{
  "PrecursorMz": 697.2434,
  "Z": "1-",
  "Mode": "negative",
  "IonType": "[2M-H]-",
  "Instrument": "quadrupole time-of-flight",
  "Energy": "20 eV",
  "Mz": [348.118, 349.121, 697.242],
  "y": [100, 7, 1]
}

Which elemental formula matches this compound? C14H18F3N3O4
Rings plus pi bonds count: 6
